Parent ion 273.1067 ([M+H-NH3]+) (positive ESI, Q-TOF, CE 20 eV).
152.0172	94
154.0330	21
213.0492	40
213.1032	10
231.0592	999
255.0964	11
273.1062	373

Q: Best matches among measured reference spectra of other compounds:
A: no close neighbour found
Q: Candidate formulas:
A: C11H22ClF2NO3 (+1.2 ppm), C15H19N3OS (+3.8 ppm), C14H21ClFNO2 (+5.1 ppm); 27 CHNOPSFCl formulas within 10 ppm
Q: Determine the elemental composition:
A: C15H19N3OS
Q: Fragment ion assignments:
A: 231.0592 C12H11N2OS+; 213.0492 C12H9N2S+; 152.0172 C7H6NOS+
Q: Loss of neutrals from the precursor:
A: C3H6 (propene) to 231.0592
Q: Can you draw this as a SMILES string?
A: Cc1cc(CN)cc(NC(=O)c2ncsc2C(C)C)c1
